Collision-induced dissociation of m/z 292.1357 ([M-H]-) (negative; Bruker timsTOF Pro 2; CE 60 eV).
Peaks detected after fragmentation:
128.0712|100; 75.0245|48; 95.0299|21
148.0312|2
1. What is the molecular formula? C16H20FNO3
2. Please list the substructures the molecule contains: carboxylic acid, amide, benzene ring, piperidine, aryl fluoride
3. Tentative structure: c1(F)ccccc1C(C)CC(=O)N1CCCCC1C(=O)O
4. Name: 1-[3-(2-fluorophenyl)butanoyl]piperidine-2-carboxylic acid
